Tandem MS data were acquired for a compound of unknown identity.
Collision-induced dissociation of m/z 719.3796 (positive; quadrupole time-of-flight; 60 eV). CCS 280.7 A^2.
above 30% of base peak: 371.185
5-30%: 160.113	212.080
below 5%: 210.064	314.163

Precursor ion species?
[2M+Na]+
Proposed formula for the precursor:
C42H48N8NaO2+
Determine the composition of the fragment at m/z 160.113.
C11H14N+
So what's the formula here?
C21H24N4O
Which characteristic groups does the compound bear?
amide; aniline nitrogen; benzene ring; pyridine; pyrrolidine; imidazole
Can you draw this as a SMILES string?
Cc1ccn2cc(C(=O)N(C)Cc3ccccc3N3CCCC3)nc2c1
